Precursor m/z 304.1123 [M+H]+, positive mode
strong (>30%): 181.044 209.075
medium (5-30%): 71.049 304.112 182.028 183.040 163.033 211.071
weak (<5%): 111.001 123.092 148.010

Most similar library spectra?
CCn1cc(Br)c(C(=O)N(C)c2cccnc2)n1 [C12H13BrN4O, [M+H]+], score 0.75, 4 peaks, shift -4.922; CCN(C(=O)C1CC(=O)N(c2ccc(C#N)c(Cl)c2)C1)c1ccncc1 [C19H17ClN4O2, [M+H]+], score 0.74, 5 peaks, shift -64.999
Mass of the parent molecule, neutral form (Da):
303.1041
Formula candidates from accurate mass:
C11H20ClF2NO4 (+0.4 ppm), C15H17N3O2S (+2.9 ppm), C9H19F2N3O4S (-4.7 ppm), C11H17N3O7 (-5.4 ppm), C7H13F4N7O2 (-5.5 ppm); 44 CHNOPSFCl formulas within 10 ppm
Based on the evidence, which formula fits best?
C15H17N3O2S
Hydrogen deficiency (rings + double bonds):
9
Structure, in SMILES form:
CCN(C(=O)c1csc(C2CCCO2)n1)c1ccncc1
Which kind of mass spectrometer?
Bruker timsTOF Pro 2
CE:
20/40/60 eV combined
CCS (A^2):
173.5
